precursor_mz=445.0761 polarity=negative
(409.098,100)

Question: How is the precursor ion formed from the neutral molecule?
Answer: [M+Cl]-
Question: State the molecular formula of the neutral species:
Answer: C22H20Cl2N4
Question: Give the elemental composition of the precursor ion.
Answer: C22H20Cl3N4-
Question: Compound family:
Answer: Imidazoquinolines
Question: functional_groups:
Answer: aniline nitrogen, benzene ring, pyridine, imidazole, aryl chloride
Question: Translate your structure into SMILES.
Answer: Clc1ccc(Nc2nc3ccccc3c3nc(C4CCCCC4)[nH]c23)cc1Cl
Question: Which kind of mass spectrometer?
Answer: Orbitrap ID-X
Question: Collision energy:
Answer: NCE 20%
